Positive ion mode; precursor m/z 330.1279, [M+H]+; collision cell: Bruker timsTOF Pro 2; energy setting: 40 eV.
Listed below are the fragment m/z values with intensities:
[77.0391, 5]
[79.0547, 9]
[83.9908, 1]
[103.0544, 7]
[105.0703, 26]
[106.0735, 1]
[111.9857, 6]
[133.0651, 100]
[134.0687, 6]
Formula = C17H19N3O2S
Smiles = CCc1ccc(C(=O)N2CCN(C(=O)c3cncs3)CC2)cc1
